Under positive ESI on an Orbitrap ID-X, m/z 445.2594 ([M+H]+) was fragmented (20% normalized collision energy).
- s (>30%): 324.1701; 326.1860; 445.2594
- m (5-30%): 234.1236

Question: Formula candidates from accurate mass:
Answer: C27H32N4O2 (-0.9 ppm), C24H41FO2S2 (-2.4 ppm), C17H41N4O5PS (-3.2 ppm), C25H37N2O3P (-4.6 ppm); 51 CHNOPSFCl formulas within 5 ppm
Question: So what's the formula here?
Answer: C27H32N4O2
Question: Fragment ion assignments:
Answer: 326.1860 C19H24N3O2+, 324.1701 C19H22N3O2+, 234.1236 C12H16N3O2+
Question: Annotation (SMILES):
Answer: Cc1ccc(NC(=O)Cn2c(C(C)C)nc3c(c2=O)CN(Cc2ccccc2)CC3)cc1C
